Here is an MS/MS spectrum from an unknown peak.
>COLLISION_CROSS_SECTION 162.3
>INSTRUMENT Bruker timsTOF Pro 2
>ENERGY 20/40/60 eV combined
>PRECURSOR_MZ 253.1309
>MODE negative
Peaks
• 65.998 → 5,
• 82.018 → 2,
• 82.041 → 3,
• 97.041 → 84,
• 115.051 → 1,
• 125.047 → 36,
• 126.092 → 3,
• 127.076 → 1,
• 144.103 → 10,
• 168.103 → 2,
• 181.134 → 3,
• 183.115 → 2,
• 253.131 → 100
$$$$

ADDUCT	[M-H]-
PRECURSOR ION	C11H17N4O3-
FORMULA	C11H18N4O3
RDBE	5
SMILES	CCC(CC)(CC(=O)O)NC(=O)c1cn(C)nn1
NAME	3-ethyl-3-[(1-methyl-1H-1,2,3-triazol-4-yl)formamido]pentanoic acid
